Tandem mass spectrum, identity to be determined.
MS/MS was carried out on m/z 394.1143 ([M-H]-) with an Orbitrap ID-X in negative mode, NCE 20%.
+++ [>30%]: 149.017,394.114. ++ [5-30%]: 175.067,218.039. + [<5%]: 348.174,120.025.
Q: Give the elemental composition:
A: C20H18FN5OS
Q: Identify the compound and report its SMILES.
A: c1cc(F)ccc1-c1cc(C(=O)NCCn2ccc(-c3ccsc3)n2)n(C)n1
